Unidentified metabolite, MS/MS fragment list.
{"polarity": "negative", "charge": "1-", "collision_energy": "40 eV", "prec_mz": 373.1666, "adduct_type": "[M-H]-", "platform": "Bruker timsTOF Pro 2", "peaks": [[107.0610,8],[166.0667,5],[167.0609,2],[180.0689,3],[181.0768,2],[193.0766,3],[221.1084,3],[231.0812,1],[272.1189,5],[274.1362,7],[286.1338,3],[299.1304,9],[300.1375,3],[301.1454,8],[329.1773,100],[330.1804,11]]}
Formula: C22H22N4O2
Smiles: c12c(nc3ccccc3c1C(=O)O)C(=Cc1cnn3c1CCC3)CN(CC)C2
